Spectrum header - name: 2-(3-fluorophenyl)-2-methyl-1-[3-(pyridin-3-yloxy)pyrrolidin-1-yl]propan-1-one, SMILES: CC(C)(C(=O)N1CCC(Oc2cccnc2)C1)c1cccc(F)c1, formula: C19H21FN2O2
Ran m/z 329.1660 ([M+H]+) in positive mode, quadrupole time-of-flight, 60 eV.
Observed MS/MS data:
78.034 , 5
83.029 , 4
96.045 , 89 = C5H6NO+
109.045 , 100 = C7H6F+
137.077 , 14 = C9H10F+
